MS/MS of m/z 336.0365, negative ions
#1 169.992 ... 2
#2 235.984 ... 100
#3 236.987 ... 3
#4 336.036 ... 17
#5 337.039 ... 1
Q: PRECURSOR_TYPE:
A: [M-H]-
Q: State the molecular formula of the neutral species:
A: C12H13F2NO6S
Q: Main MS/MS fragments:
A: 235.984 C7H4F2NO4S-
Q: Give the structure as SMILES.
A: CC(C)(CC(=O)O)NS(=O)(=O)c1ccc2c(c1)OC(F)(F)O2
Q: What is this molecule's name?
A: 3-(2,2-difluoro-1,3-dioxaindane-5-sulfonamido)-3-methylbutanoic acid
Q: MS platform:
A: Bruker timsTOF Pro 2
Q: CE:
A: 20 eV
Q: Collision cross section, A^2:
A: 166.4
